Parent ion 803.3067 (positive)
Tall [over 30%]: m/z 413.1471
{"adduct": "[2M+Na]+", "neutral_mass": "390.1580", "formula": "C23H22N2O4", "instrument": "Bruker timsTOF Pro 2", "collision_energy": "60 eV", "ccs": "281.5"}
